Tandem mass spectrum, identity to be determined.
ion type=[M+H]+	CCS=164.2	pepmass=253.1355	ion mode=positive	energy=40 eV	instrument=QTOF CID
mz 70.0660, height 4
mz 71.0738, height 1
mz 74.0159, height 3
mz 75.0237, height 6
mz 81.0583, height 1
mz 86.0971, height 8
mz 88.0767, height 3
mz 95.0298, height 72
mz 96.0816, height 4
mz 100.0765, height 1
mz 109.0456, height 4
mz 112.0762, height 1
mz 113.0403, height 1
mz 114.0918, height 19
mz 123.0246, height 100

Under [M+H]+, neutral M equals 253.1355 - 1.0073 = 252.1282 Da.
Formula: C13H17FN2O2, +3.2 ppm, RDBE 6 (one of 11 candidates at 10 ppm).
So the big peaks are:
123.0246 C7H4FO+, loss of C6H14N2O
114.0918 C6H12NO+, loss of C7H6FNO
95.0298 C6H4F+, loss of C7H14N2O2
86.0971 C5H12N+, loss of C8H6FNO2
70.0660 C4H8N+, loss of C9H10FNO2
Parts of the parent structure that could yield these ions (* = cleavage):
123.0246 *C(=O)c1cccc(F)c1
114.0918 *CC1CN(C)CCO1
95.0298 *c1cccc(F)c1
70.0660 *CCN(C)C*
Identified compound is 3-fluoro-N-[(4-methylmorpholin-2-yl)methyl]benzamide; C13H17FN2O2; CN1CCOC(CNC(=O)c2cccc(F)c2)C1
